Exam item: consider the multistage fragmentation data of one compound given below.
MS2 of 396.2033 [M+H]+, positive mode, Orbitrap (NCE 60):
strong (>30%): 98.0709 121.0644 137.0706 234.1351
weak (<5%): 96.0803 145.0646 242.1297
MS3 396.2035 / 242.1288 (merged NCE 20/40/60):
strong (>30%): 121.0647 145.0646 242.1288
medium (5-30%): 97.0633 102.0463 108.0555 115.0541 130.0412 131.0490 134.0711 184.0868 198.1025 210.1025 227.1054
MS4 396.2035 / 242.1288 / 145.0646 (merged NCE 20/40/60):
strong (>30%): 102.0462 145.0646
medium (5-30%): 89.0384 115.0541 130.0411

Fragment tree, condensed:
C21H26N5O3+, minus C7H10N2O2 gives C14H16N3O+, minus C4H7N3 gives C10H9O+
Anyone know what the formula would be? C21H25N5O3
Suggested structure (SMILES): CCCc1cc(=O)nc(-n2nc(C)cc2NC(=O)CCc2ccc(OC)cc2)[nH]1
